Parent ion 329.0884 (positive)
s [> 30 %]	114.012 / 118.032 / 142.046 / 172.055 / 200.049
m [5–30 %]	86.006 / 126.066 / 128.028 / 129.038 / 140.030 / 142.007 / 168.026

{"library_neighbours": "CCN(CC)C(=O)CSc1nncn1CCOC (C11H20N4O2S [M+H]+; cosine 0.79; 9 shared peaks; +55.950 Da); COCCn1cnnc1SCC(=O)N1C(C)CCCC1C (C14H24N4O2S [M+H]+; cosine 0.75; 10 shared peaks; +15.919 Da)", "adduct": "[M+H]+", "candidate_formulas": "C15H12N4O5 (+1.1 ppm), C13H14F2N4O2S (+1.7 ppm), C20H18Cl2 (+7.8 ppm); 84 CHNOPSFCl formulas within 10 ppm", "formula": "C13H14F2N4O2S", "precursor_ion": "C13H15F2N4O2S+", "groups": "amide; methoxy; thioether; benzene ring; aryl fluoride", "smiles": "COCCn1cnnc1SCC(=O)Nc1cc(F)ccc1F", "instrument": "Bruker timsTOF Pro 2", "collision_energy": "40 eV", "ccs": "174.0"}
